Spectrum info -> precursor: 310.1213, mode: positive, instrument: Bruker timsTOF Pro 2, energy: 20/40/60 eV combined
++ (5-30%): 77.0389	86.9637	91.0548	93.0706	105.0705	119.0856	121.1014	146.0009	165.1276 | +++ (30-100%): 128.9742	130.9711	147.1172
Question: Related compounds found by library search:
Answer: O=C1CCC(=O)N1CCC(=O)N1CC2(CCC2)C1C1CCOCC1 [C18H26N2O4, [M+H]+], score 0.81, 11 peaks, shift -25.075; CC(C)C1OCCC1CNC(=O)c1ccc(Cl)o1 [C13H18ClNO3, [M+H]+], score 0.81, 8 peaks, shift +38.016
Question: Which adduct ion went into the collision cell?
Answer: [M+H]+
Question: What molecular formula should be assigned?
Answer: C16H20ClNO3
Question: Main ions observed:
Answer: 147.1172 C11H15+, 128.9742 C5H2ClO2+, 121.1014 C9H13+
Question: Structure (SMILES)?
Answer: c1(C(=O)N2CC3(CCC3)C2C2CCOCC2)ccoc1Cl
